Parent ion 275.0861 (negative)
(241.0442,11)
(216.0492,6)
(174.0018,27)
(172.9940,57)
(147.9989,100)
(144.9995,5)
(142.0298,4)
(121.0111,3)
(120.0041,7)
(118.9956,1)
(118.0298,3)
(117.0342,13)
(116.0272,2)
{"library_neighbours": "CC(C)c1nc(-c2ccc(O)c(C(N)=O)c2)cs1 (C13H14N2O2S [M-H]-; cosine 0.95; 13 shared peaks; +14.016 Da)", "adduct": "[M-H]-", "formula": "C14H16N2O2S", "precursor_ion": "C14H15N2O2S-", "rdbe": "8", "smiles": "CC(C)(C)c1nc(-c2ccc(O)c(C(N)=O)c2)cs1", "name": "5-(2-tert-butyl-1,3-thiazol-4-yl)-2-hydroxybenzamide", "instrument": "Bruker timsTOF Pro 2", "collision_energy": "60 eV", "ccs": "170.7"}
